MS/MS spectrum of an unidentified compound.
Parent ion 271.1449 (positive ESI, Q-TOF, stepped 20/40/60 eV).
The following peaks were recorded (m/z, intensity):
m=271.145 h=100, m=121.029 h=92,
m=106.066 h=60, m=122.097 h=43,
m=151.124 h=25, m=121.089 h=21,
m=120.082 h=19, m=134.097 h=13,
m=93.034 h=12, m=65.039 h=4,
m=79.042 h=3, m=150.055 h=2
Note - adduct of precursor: [M+H]+
Neutral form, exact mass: 270.1368
Formula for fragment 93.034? C6H5O+
Loss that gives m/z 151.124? C7H4O2
Suggest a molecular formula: C16H18N2O2
Top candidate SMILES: CC(C)(CNC(=O)c1ccccc1O)c1ccncc1
